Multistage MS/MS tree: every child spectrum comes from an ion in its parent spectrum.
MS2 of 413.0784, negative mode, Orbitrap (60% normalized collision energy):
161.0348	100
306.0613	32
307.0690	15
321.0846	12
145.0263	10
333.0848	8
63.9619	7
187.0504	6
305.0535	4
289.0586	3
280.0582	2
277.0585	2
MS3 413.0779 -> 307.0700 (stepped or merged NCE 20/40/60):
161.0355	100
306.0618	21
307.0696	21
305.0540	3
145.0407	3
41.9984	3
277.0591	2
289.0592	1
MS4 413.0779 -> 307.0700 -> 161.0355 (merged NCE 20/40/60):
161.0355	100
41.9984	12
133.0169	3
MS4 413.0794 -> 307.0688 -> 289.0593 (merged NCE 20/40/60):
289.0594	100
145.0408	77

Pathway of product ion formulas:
C18H16F3N2O4S- -(C3H6O2S)-> C15H10F3N2O2- -(C7H5F3)-> C8H5N2O2-
1. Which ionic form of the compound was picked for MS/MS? [M-H]-
2. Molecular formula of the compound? C18H17F3N2O4S
3. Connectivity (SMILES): C1CCS(=O)(=O)N1c1ccc(OC)c(NC(=O)c2cccc(C(F)(F)F)c2)c1
